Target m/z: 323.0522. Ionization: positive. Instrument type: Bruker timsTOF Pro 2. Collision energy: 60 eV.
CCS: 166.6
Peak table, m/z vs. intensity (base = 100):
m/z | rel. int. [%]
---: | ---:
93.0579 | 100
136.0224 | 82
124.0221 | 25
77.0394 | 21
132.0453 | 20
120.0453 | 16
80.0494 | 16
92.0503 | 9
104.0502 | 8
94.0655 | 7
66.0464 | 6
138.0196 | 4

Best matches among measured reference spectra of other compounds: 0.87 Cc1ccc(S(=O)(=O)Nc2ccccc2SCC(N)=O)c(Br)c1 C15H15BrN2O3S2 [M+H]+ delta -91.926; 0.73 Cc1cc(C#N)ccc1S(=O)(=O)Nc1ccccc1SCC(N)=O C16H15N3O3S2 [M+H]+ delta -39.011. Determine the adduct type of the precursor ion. [M+H]+. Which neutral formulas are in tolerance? C14H14N2O3S2 (+1.1 ppm), C7H11F4N4O4P (-1.5 ppm), C13H16ClFO4S (+2.3 ppm), C9H15ClF3N2O3P (-3.6 ppm), C19H11FO2S (-4.5 ppm); 99 CHNOPSFCl formulas within 10 ppm. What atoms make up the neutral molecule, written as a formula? C14H14N2O3S2. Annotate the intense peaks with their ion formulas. 136.0224 C7H6NS+; 124.0221 C6H6NS+; 93.0579 C6H7N+. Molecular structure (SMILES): NC(=O)CSc1ccccc1NS(=O)(=O)c1ccccc1.
